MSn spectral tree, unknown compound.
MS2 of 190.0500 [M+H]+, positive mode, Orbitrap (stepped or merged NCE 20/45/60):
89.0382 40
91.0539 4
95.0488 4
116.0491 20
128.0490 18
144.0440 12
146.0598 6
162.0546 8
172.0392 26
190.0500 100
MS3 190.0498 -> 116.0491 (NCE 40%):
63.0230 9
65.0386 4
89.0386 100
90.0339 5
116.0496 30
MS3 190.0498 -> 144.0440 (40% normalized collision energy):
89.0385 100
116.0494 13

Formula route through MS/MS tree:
C10H8NO3+ -(C2H2O3)-> C8H6N+
C10H8NO3+ -(CH2O2)-> C9H6NO+
formula	C10H7NO3
class	Organoheterocyclic compounds > Isoquinolines and derivatives
smiles	O=C(O)c1c[nH]c(=O)c2ccccc12
